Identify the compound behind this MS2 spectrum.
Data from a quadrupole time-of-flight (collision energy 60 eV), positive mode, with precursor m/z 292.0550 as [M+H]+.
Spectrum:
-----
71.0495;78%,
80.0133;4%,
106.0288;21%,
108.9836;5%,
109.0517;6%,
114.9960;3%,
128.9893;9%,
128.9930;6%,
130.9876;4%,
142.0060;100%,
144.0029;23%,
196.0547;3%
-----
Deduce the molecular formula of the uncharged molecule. C12H12ClF2NO3
Canonical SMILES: O=C(Nc1ccc(OC(F)F)c(Cl)c1)C1CCCO1
